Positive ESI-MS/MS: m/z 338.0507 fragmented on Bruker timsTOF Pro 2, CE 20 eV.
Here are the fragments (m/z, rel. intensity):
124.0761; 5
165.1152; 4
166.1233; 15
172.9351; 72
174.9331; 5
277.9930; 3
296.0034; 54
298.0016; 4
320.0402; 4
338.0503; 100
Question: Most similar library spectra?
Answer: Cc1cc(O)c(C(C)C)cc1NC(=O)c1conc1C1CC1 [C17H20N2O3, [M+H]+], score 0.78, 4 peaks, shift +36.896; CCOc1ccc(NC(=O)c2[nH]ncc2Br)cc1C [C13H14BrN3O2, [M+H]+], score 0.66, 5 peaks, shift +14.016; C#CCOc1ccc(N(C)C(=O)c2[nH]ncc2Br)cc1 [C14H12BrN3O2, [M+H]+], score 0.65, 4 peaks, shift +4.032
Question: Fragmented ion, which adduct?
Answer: [M+H]+
Question: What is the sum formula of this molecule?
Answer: C14H16BrN3O2
Question: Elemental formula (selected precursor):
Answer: C14H17BrN3O2+
Question: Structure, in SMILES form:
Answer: CC(C)Oc1ccc(NC(=O)c2[nH]ncc2Br)c(C)c1
Question: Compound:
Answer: 4-bromo-N-[2-methyl-4-(propan-2-yloxy)phenyl]-1H-pyrazole-5-carboxamide
